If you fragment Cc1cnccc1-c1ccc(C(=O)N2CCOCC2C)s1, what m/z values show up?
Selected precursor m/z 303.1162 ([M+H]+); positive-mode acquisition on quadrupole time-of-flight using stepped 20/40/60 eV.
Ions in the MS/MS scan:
(303.1175, 100)
(176.0534, 40)
(118.0659, 18)
(175.0455, 14)
(130.0658, 8)
(261.0699, 8)
(174.0379, 6)
(204.0485, 4)
(189.0611, 3)
(117.0577, 2)
(143.0734, 2)
